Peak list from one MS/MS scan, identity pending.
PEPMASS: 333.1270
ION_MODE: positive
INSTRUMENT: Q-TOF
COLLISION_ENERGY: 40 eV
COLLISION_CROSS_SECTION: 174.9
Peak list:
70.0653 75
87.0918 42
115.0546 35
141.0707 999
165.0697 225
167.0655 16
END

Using [M+H]+, the arithmetic 333.1270 - 1.0073 gives 332.1197 Da for M.
Elemental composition C17H20N2O3S (+0.8 ppm, RDBE 9), picked from 71 formulas within 10 ppm.
Can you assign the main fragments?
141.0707 C11H9+, loss of C6H12N2O3S
87.0918 C4H11N2+, loss of C13H10O3S
70.0653 C4H8N+, loss of C13H13NO3S; pyrrolinium (proline/pyrrolidine immonium)
Structural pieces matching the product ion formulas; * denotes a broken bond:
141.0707 *Cc1cccc2ccccc12
87.0918 *NC1CCN(*)C1
70.0653 *C1CCN(*)C1
Compound: CS(=O)(=O)NC1CCN(C(=O)Cc2cccc3ccccc23)C1; Formula: C17H20N2O3S
Because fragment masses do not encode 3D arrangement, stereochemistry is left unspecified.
